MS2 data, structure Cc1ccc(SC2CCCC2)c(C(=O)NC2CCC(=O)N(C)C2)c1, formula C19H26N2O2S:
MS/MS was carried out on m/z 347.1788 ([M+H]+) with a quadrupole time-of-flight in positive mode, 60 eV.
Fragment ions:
79.055 40
123.027 84 C7H7S+
142.078 52
148.035 36 C9H8S+
149.042 25 C9H9S+
151.022 91 C8H7OS+
153.070 46
161.043 41 C10H9S+
167.086 33
168.094 56
171.027 99 C11H7S+
175.058 29 C11H11S+
184.034 36 C12H8S+
185.042 83 C12H9S+
186.050 100 C12H10S+
201.074 66 C13H13S+
